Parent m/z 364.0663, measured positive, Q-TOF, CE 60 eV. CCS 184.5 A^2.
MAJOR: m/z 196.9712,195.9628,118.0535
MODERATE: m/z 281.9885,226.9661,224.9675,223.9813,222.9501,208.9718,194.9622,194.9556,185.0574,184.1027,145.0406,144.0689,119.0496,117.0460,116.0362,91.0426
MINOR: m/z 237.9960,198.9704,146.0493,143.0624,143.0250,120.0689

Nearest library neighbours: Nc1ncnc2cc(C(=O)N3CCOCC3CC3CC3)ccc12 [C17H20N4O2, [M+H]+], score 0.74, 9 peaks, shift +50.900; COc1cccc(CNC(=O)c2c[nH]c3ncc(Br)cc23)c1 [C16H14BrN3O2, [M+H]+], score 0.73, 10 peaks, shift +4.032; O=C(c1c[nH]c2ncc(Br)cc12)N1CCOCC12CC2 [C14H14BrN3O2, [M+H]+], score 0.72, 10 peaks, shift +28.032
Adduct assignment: [M+H]+
What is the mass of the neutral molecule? 363.0582
Proposed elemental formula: C16H18BrN3O2
Major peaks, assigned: 222.9501 C8H4BrN2O+, 196.9712 C7H6BrN2+, 195.9628 C7H5BrN2+, 194.9556 C7H4BrN2+, 118.0535 C7H6N2+
SMILES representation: C12(CCCC1)COCCN2C(=O)c1c[nH]c2ncc(Br)cc12
